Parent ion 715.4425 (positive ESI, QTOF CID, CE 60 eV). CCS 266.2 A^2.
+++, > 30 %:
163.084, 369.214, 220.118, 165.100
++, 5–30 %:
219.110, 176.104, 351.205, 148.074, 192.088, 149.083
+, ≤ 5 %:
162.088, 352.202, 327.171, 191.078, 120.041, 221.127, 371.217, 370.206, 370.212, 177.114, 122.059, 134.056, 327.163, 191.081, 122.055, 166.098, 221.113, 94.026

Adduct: [2M+Na]+
Formula: C20H30N2O3
Precursor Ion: C40H60N4NaO6+
Fragments: 351.205 C20H28N2NaO2+; 219.110 C10H16N2NaO2+; 176.104 C9H15NNaO+; 165.100 C7H14N2NaO+; 163.084 C7H12N2NaO+
Groups: amide, benzene ring, piperidine
Smiles: Cc1ccc(C(C)C)c(OC(C)C(=O)N2CCC(C)CC2C(N)=O)c1
